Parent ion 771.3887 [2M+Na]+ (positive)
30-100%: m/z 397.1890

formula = C24H26N2O2
fragments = 397.1890 C24H26N2NaO2+
instrument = Bruker timsTOF Pro 2
collision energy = 20/40/60 eV combined
ccs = 282.7
